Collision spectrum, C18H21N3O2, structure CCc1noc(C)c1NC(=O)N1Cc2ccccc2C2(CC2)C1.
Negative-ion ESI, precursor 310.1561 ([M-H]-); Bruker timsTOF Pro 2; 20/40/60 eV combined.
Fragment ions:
70.0308	6	C3H4NO-
97.0174	5
98.0254	56
109.0415	13	C5H5N2O-
124.0636	10	C6H8N2O-
125.0714	9	C6H9N2O-
152.0595	26	C7H8N2O2-
154.0664	4	C11H8N-
156.0819	15	C11H10N-
158.0978	11	C11H12N-
211.0884	45
255.1142	5	C15H15N2O2-
266.1664	13	C17H20N3-
267.1518	16
268.1478	6	C16H18N3O-
310.1570	100	C18H20N3O2-
Ion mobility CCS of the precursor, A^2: 179.9
